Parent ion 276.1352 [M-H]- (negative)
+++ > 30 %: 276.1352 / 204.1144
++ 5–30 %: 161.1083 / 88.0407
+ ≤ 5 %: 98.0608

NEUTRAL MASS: 277.1426
FORMULA: C14H19N3O3
FRAGMENTS: 204.1144 C11H14N3O-, 161.1083 C10H13N2-, 98.0608 C5H8NO-, 88.0407 C3H6NO2-
GROUPS: carboxylic acid; amide; pyridine; piperidine
SMILES: O=C(O)CCNC(=O)C1CCCN(c2ccccn2)C1
INSTRUMENT: Bruker timsTOF Pro 2
COLLISION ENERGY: stepped 20/40/60 eV
CCS: 168.9
